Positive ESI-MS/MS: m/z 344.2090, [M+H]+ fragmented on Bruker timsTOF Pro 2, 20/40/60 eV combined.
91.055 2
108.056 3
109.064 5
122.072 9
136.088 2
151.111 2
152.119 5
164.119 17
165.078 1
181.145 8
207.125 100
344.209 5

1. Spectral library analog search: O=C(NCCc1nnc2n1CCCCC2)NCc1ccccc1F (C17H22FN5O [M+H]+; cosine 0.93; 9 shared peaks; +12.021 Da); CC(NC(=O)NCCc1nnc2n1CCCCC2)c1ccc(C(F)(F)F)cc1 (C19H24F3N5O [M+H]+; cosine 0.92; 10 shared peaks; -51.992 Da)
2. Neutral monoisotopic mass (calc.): 343.2008
3. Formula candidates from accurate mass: C13H28F3N5S (-0.1 ppm), C18H25N5O2 (+2.6 ppm), C17H30ClN3O2 (-2.7 ppm), C13H25F4N5O (+6.4 ppm); 28 CHNOPSFCl formulas within 10 ppm
4. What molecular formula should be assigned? C18H25N5O2
5. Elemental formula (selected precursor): C18H26N5O2+
6. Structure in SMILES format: n1nc2n(c1CCNC(=O)NCc1ccccc1OC)CCCCC2
